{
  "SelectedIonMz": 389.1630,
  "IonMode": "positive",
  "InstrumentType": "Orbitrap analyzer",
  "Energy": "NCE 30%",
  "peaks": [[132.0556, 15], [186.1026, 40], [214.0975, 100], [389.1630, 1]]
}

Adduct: [M+H]+
Candidate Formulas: C17H26FN2O5P (-1.6 ppm), C18H26ClFN2O4 (-2.0 ppm), C19H24N4O3S (-3.1 ppm), C15H20N10OS (+3.9 ppm), C16H34Cl2N2S2 (+4.3 ppm); 55 CHNOPSFCl formulas within 5 ppm
Formula: C19H24N4O3S
Precursor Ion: C19H25N4O3S+
Fragments: 214.0975 C12H12N3O+, 186.1026 C11H12N3+, 132.0556 C7H6N3+
Smiles: N#Cc1ccc(N2CCC(C(=O)N(C3CC3)C3CCS(=O)(=O)C3)CC2)nc1
